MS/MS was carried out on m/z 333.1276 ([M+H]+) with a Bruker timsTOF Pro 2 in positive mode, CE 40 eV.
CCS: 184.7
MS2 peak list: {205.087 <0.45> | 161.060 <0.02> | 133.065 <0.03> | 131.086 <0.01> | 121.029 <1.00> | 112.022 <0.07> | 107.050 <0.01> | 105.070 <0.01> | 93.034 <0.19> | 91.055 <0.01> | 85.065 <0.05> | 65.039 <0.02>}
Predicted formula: C17H20N2O3S. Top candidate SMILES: Cc1csc(CNC(=O)c2cccc(OCC3CCCO3)c2)n1.
